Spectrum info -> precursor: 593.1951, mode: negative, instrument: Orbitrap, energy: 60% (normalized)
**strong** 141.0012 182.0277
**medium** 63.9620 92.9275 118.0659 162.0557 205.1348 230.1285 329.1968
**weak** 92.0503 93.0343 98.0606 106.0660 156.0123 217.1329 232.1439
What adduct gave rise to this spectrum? [M+Cl]-. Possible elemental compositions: C26H34N6O6S (-0.6 ppm), C28H36Cl2N6O2 (-3.5 ppm), C16H38N4O17 (+4.5 ppm), C31H37ClF2N2OS (-4.7 ppm), C20H42ClF2N2O9P (-4.9 ppm); 255 CHNOPSFCl formulas within 5 ppm. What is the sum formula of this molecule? C26H34N6O6S. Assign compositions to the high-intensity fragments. 141.0012 C6H5O2S-; 118.0659 C8H8N-; 63.9620 O2S-. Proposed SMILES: NC(N)=NCCCCC(=O)Nc1ccc(CC(NC(=O)C2CCCN2S(=O)(=O)c2ccccc2)C(=O)O)cc1.
